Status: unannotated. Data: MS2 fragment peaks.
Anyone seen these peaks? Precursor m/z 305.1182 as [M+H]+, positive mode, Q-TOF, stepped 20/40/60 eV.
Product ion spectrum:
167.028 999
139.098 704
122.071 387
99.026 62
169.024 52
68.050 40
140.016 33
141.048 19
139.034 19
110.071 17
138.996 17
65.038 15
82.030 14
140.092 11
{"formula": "C13H16N6OS", "smiles": "O=C(NCc1nc(C2CC2)n[nH]1)Nc1nc2c(s1)CCC2", "name": "1-{4H,5H,6H-cyclopenta[d][1,3]thiazol-2-yl}-3-[(3-cyclopropyl-1H-1,2,4-triazol-5-yl)methyl]urea"}
